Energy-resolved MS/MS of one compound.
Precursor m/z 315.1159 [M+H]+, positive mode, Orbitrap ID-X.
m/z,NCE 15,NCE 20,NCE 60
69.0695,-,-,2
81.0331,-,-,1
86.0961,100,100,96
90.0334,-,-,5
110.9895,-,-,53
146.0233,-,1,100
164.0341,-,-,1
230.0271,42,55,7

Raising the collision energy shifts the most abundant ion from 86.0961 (C5H12N+) to 146.0233 (C8H4NO2+).
fragments	230.0271 C12H8NO2S+, 146.0233 C8H4NO2+, 110.9895 C5H3OS+, 86.0961 C5H12N+
formula	C17H18N2O2S
smiles	O=C(Nc1ccccc1C(=O)N1CCCCC1)c1cccs1
